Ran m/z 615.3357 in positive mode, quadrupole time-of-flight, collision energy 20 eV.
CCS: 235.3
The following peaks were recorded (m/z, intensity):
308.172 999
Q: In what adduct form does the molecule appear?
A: [2M+H]+
Q: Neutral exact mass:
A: 307.1644
Q: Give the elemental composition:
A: C14H21N5O3
Q: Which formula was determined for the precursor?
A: C28H43N10O6+
